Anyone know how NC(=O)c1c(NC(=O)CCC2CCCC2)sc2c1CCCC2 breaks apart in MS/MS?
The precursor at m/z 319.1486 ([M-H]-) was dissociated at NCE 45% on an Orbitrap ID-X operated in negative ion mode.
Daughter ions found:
#ProductMz,height,ion
152.0532,100,C8H10NS-
178.0324,58,C9H8NOS-
161.0713,28,
125.0425,15,
195.0590,14,C9H11N2OS-
140.1075,9,C8H14NO-
41.9981,6,CNO-
301.1375,5,C17H21N2OS-
319.1477,5,C17H23N2O2S-
157.0684,4,
144.0447,3,
150.0011,2,C7H4NOS-
